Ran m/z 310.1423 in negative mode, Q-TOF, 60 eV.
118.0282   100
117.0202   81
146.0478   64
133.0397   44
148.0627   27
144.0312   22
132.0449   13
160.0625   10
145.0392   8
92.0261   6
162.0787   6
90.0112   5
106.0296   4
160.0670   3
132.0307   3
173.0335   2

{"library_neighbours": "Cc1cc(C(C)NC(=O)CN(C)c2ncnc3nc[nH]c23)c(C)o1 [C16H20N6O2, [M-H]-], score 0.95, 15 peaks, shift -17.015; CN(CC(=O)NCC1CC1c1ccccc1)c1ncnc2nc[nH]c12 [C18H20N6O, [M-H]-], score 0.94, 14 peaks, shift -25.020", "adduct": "[M-H]-", "neutral_mass": "311.1495", "formula": "C15H17N7O", "groups": "amide, pyridine, imidazole, pyrimidine", "smiles": "CC(NC(=O)CN(C)c1ncnc2nc[nH]c12)c1ccccn1"}
